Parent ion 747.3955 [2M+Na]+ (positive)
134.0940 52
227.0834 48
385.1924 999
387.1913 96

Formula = C20H30N2O2S
Groups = sulfonamide, benzene ring, piperidine
Smiles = CC1CC(C)CN(S(=O)(=O)N2CC3CCCCC32c2ccccc2)C1
Instrument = Bruker timsTOF Pro 2
Collision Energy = stepped 20/40/60 eV
Ccs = 261.0
